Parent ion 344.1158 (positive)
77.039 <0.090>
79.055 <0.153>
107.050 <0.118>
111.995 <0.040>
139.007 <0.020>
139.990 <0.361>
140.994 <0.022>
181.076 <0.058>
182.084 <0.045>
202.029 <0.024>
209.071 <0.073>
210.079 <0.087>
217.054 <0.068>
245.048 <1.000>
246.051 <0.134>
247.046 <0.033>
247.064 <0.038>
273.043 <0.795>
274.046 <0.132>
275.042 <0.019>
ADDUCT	[M+H]+
NEUTRAL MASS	343.1088
FORMULA	C18H18ClN3O2
SMILES	C1CC1CNC(=O)c1ccc(C)c(NC(=O)c2ccncc2Cl)c1
INSTRUMENT	Bruker timsTOF Pro 2
COLLISION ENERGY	40 eV
CCS	187.0
